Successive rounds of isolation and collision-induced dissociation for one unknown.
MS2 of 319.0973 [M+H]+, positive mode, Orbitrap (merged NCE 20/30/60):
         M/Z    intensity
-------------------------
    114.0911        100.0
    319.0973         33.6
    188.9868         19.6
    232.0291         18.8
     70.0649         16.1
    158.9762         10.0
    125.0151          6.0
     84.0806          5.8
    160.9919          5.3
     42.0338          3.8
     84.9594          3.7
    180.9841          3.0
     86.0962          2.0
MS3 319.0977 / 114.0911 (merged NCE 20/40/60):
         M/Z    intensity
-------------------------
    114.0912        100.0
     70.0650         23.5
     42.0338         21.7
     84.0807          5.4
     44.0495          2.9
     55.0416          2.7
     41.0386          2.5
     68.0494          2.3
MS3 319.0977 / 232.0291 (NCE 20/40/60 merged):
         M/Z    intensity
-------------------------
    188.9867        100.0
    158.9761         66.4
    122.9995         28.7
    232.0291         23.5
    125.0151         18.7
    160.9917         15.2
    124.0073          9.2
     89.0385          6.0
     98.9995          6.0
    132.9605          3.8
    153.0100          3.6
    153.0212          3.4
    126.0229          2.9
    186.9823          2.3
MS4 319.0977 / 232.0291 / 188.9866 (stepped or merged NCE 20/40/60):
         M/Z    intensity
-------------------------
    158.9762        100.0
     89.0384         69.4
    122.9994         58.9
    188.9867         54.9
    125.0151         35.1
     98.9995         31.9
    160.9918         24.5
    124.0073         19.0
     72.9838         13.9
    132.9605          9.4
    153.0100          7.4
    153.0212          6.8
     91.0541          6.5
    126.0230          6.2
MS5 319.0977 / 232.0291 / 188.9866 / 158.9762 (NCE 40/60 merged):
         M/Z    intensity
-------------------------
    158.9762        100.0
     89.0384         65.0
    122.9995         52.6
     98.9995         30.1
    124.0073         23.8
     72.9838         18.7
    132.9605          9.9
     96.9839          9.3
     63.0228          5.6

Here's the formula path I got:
C14H21Cl2N2O2+, minus C8H9Cl2NO gives C6H12NO+
C14H21Cl2N2O2+, minus C4H9NO gives C10H12Cl2NO+, minus C2H5N gives C8H7Cl2O+, minus CH2O gives C7H5Cl2+
1. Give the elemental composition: C14H20Cl2N2O2
2. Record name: N-(3,5-dichloro-2-methoxybenzyl)-2-(morpholin-4-yl)ethanamine
3. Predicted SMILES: COc1c(Cl)cc(Cl)cc1CNCCN1CCOCC1
